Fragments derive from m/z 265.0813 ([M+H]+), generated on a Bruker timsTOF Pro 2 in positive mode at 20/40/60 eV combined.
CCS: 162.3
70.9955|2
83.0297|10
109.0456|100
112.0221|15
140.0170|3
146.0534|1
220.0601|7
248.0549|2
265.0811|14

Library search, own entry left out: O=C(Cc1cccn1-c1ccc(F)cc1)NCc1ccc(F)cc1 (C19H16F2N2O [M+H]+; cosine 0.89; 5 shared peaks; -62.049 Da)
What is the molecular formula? C13H13FN2OS
Note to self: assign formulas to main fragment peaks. 140.0170 C6H6NOS+, 112.0221 C5H6NS+, 109.0456 C7H6F+
Key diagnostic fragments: 109.0456 = fluorobenzyl
Annotated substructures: amide; benzene ring; thiazole; aryl fluoride
Annotated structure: Cc1nc(CC(=O)NCc2ccc(F)cc2)cs1
